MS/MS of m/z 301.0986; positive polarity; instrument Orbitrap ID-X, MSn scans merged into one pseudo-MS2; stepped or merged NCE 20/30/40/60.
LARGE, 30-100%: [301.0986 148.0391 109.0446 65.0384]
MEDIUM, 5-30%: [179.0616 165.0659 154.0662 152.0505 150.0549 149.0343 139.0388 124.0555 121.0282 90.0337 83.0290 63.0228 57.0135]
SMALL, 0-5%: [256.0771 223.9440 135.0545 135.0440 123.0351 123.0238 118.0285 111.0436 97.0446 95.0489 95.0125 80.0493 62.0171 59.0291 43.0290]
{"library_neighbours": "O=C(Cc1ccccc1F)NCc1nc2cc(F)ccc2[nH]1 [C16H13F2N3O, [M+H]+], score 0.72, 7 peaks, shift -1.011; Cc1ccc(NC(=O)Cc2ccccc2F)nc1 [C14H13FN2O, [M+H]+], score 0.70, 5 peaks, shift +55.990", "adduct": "[M+H]+", "formula": "C16H13FN2O3", "diagnostic_ions": "109.0446 = fluorobenzyl", "rdbe": "11", "smiles": "O=C(Cc1ccc(F)cc1)NN=Cc1ccc2c(c1)OCO2"}
